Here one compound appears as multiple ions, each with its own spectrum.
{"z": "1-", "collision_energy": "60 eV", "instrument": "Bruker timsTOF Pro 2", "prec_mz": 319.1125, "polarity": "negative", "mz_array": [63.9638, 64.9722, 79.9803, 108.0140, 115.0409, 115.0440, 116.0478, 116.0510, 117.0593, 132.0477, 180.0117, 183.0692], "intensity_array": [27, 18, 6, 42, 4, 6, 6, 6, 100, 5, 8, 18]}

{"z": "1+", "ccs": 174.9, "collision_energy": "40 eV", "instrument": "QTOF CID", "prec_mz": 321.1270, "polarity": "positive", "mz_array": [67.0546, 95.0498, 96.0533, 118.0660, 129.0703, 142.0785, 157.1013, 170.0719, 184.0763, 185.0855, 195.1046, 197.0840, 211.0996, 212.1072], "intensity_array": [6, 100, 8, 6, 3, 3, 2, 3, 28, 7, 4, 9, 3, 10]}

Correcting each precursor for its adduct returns 320.1198 from 319.1125 as [M-H]-, 320.1197 from 321.1270 as [M+H]+.
{"formula": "C16H20N2O3S", "fragments": "from the [M+H]+ precursor, 212.1072 C14H14NO+, 197.0840 C13H11NO+, 185.0855 C9H15NOS+, 184.0763 C12H10NO+, 95.0498 C6H7O+", "smiles": "CCNS(=O)(=O)c1ccc2c(c1)N(C(=O)C1=CCCC1)CC2"}
